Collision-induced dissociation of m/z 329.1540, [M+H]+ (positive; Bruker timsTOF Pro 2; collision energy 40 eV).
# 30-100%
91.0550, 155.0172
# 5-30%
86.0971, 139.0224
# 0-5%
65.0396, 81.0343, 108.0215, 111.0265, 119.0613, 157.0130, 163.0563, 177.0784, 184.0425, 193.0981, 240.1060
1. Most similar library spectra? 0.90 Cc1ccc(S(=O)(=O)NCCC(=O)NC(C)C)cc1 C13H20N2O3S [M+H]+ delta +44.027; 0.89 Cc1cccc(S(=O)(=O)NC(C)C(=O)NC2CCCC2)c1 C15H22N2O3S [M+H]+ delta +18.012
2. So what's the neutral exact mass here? 328.1457
3. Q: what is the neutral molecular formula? C15H24N2O4S
4. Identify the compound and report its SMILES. O=S(=O)(NC(CC(C)C)C(=O)NCCO)c1ccc(C)cc1
